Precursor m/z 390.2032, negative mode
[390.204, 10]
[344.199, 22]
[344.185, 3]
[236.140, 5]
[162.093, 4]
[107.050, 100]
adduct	[M+HCOO]-
formula	C19H27N3O3
neutral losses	CH2O2 (formic acid from the adduct) to 344.199
smiles	CC(Cc1c(C)noc1C)NC(=O)NCC(C)Oc1cccc(C)c1
instrument	Bruker timsTOF Pro 2
collision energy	stepped 20/40/60 eV
ccs	198.1
